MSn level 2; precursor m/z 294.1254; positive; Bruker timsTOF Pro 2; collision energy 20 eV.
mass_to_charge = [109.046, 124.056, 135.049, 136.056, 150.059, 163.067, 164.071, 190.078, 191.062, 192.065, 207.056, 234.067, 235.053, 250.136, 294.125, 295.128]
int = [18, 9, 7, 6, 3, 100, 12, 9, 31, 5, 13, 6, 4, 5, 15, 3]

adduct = [M+H]+
formula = C14H16FN3O3
smiles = CCCNC(=O)Cn1c(Cc2ccc(F)cc2)noc1=O
